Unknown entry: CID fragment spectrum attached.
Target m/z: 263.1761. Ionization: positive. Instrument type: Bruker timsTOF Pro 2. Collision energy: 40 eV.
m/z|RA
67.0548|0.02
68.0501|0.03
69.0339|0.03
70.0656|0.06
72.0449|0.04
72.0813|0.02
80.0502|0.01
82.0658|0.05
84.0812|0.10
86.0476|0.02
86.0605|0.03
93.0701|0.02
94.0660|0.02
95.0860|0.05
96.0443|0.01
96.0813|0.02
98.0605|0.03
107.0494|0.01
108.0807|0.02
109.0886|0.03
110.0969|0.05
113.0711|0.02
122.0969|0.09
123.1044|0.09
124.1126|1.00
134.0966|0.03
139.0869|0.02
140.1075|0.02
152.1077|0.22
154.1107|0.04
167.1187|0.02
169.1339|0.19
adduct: [M+H]+
formula: C15H22N2O2
smiles: CC(C)(CN1CCC(C(N)=O)C1)Oc1ccccc1
name: 1-(2-methyl-2-phenoxypropyl)pyrrolidine-3-carboxamide
